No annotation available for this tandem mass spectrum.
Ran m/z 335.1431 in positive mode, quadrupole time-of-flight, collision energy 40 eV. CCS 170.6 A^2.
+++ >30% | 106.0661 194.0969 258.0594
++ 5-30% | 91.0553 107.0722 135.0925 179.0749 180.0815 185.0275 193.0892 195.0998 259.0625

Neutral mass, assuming [M+H]+: 335.1431 - 1.0073 = 334.1358 Da.
For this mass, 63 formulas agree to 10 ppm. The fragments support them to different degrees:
C10H22N8OS2 +0.1 ppm, 94%
C17H22N2O3S +2.1 ppm, 98%
C18H15FN6 +4.8 ppm, 94%
C11H23N6O2PS +5.2 ppm, 96%
Equal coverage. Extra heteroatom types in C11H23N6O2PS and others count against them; C17H22N2O3S stands (+2.1 ppm, RDBE 8).
Key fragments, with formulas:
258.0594 C14H12NO2S+, loss of C3H11NO
185.0275 C8H9O3S+, loss of C9H14N2
135.0925 C8H11N2+, loss of C9H12O3S
106.0661 C7H8N+, loss of C10H15NO3S
91.0553 C7H7+, loss of C10H16N2O3S; benzyl/tropylium
Fragmentation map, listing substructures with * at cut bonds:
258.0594 *Cc1ccccc1NS(=O)(=O)c1ccccc1C*
185.0275 *S(=O)(=O)c1ccccc1COC
106.0661 *Cc1ccccc1N*
Formula C17H22N2O3S - structure COCc1ccccc1S(=O)(=O)Nc1ccccc1CN(C)C.
